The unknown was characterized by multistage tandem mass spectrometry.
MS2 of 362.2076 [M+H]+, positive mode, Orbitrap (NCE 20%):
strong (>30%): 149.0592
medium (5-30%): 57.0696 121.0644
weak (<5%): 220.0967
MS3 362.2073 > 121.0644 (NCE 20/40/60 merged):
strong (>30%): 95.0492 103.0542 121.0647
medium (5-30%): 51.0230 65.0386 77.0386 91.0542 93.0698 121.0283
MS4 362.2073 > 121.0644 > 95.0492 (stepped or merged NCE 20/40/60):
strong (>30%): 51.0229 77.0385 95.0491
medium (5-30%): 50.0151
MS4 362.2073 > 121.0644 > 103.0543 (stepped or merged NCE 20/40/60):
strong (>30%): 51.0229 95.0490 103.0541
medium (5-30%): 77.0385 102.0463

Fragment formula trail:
C19H28N3O4+ -(C11H19N3O3)-> C8H9O+ -(C2H2)-> C6H7O+
C19H28N3O4+ -(C11H19N3O3)-> C8H9O+ -(H2O)-> C8H7+
Formula	C19H27N3O4
Smiles	CCOc1ccccc1C(=O)N(C)Cc1nc(C(C)OCC(C)C)no1
